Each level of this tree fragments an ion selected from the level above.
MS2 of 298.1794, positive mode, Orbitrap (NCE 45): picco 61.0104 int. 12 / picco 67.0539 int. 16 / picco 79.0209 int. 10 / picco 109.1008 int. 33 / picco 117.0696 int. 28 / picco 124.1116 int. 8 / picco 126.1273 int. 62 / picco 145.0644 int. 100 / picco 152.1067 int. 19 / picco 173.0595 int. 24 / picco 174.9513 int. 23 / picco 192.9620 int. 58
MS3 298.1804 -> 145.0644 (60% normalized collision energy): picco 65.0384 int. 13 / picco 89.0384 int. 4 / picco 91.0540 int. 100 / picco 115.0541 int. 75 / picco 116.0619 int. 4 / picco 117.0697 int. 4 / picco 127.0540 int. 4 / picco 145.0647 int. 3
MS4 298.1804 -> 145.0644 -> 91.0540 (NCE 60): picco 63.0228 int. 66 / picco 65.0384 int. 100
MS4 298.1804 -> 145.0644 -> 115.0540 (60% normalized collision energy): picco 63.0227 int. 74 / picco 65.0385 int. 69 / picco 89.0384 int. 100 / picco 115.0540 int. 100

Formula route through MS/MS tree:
C19H24NO2+ -(C9H15NO)-> C10H9O+ -(C3H2O)-> C7H7+
C19H24NO2+ -(C9H15NO)-> C10H9O+ -(CH2O)-> C9H7+
1. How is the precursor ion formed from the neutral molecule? [M+H-H2O]+
2. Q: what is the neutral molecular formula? C19H25NO3
3. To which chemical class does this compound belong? Phenylpropanoids and polyketides > Phenylpropanoic acids
4. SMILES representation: O=C(O)C(CC(=O)N1CC2CCCCC2C1)Cc1ccccc1
5. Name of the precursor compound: Mitiglinide
